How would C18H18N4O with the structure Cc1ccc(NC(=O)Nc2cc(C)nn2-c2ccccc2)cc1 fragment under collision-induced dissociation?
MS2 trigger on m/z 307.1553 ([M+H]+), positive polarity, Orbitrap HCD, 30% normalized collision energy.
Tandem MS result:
Peak: 174.1025 / 100 C10H12N3+
Peak: 200.0817 / 99 C11H10N3O+
Peak: 108.0806 / 9 C7H10N+
Peak: 307.1552 / 7 C18H19N4O+
Peak: 133.0759 / 4 C8H9N2+
Peak: 106.0650 / 2 C7H8N+
